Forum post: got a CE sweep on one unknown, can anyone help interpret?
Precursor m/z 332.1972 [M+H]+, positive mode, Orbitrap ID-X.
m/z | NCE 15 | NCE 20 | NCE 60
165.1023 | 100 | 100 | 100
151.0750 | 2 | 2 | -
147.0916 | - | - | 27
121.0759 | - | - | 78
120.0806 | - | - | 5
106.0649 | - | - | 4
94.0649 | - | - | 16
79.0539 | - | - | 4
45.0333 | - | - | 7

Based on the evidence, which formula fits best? C18H25N3O3. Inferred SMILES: COc1ccc(OC)c(CNC2CCCc3c2cnn3CCO)c1.
